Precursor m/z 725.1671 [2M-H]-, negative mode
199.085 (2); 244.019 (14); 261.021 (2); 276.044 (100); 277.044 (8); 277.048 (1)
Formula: C18H18ClNO5
Main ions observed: 276.044 C14H11ClNO3-; 244.019 C13H7ClNO2-
Predicted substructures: carboxylic acid, amide, methoxy, benzene ring, aryl chloride
Deduced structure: COc1cccc(Cl)c1C(=O)Nc1ccc(OCCCC(=O)O)cc1
Compound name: 4-[4-(2-chloro-6-methoxybenzamido)phenoxy]butanoic acid
Instrument: Bruker timsTOF Pro 2
Which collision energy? 40 eV
Collision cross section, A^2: 254.4
